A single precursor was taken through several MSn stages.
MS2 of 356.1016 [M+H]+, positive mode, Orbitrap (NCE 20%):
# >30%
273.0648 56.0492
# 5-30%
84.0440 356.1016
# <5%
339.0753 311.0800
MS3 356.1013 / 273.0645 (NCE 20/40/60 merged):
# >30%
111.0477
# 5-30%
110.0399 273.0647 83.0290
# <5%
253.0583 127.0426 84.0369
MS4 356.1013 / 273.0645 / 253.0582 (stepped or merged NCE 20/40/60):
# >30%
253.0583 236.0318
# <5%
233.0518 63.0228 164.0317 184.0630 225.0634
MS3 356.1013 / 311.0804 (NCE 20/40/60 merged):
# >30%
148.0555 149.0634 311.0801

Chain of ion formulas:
C16H14F4N3O2+, minus C4H5NO gives C12H9F4N2O+, minus FH gives C12H8F3N2O+
C16H14F4N3O2+, minus CH3NO gives C15H11F4N2O+
- Empirical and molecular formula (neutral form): C16H13F4N3O2
- Propose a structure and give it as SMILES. NC1(C(=O)Nc2ccc(Oc3ccc(C(F)(F)F)cn3)c(F)c2)CC1
